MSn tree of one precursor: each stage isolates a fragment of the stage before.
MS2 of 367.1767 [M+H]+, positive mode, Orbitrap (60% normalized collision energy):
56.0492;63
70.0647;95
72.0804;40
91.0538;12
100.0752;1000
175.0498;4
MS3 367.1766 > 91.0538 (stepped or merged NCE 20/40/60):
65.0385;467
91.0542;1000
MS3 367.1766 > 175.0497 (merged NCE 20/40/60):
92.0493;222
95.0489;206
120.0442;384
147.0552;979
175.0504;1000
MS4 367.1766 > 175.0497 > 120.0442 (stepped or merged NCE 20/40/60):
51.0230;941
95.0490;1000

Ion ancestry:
C20H23N4O3+ -(C13H16N4O3)-> C7H7+
C20H23N4O3+ -(C11H16N2O)-> C9H7N2O2+ -(C2HNO)-> C7H6NO+
{"formula": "C20H22N4O3", "smiles": "O=C(NCc1ccccc1)Nc1ccc2onc(CN3CCOCC3)c2c1"}
